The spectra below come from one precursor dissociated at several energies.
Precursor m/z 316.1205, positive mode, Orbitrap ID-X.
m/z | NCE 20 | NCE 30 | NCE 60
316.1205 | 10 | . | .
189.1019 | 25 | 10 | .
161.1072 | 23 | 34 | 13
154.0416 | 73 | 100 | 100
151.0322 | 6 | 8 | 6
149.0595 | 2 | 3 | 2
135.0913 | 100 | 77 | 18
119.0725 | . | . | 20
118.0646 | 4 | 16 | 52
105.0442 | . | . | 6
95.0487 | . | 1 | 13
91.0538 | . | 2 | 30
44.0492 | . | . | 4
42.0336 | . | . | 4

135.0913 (C8H11N2+) dominates at low energy and 154.0416 (C8H9ClN+) at high energy.
1. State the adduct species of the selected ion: [M+H]+
2. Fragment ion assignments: 189.1019 C11H13N2O+; 161.1072 C10H13N2+; 154.0416 C8H9ClN+; 135.0913 C8H11N2+; 119.0725 C8H9N+; 118.0646 C8H8N+
3. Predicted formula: C17H18ClN3O
4. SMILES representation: CC(=NNC(=O)C(C)Nc1cccc(Cl)c1)c1ccccc1
